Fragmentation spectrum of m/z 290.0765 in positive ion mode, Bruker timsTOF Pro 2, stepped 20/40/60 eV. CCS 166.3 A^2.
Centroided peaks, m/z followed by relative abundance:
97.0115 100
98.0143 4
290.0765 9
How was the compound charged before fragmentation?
[M+H]+
Which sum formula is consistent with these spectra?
C14H12FN3OS
Does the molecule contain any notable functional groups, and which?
benzene ring; thiophene; aryl fluoride
What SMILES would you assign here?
Fc1ccccc1Cc1nnc(NCc2ccsc2)o1
